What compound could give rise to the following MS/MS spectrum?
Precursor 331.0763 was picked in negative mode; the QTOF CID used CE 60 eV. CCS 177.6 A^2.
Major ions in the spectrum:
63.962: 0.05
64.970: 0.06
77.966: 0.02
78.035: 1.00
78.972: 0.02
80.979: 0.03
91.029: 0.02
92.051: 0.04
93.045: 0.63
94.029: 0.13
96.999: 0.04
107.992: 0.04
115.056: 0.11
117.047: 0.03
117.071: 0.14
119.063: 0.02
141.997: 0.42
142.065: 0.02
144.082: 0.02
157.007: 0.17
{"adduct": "[M-H]-", "formula": "C16H16N2O4S", "smiles": "c1ccc(C2CC2CNS(=O)(=O)c2ccc(C(=O)O)nc2)cc1"}
